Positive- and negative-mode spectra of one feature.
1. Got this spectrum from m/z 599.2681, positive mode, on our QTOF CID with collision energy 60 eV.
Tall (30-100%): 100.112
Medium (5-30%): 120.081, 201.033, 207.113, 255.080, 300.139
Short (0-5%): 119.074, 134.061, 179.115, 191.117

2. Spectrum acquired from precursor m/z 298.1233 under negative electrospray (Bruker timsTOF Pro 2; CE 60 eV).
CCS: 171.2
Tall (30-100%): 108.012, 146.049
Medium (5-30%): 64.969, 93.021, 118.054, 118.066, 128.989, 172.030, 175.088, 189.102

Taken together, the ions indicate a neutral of 299.1304 from 599.2681 as [2M+H]+, 299.1306 from 298.1233 as [M-H]-.
1. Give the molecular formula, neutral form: C13H21N3O3S
2. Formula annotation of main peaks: from the [M-H]- precursor, 175.088 C10H11N2O-; 128.989 C4H3NO2S-; 108.012 C2H6NO2S-; 93.021 C5H3NO-; 64.969 HO2S-
3. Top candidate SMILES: C=C(C)CN(CC)C(=O)c1cc(S(=O)(=O)N(C)C)c[nH]1
4. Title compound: 4-(dimethylsulfamoyl)-N-ethyl-N-(2-methylprop-2-en-1-yl)-1H-pyrrole-2-carboxamide
